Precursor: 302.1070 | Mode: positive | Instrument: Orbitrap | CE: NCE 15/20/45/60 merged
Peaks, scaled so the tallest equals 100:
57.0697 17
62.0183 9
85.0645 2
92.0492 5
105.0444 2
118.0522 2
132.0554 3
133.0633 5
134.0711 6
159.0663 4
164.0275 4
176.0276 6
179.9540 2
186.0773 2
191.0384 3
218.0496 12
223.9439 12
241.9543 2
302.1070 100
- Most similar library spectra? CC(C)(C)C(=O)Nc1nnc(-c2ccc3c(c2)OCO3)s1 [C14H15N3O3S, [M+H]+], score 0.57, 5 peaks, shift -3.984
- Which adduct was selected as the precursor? [M+H]+
- State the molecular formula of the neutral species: C14H15N5OS
- What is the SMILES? CC(C)CC(=O)Nc1cccc(-c2nn3cnnc3s2)c1
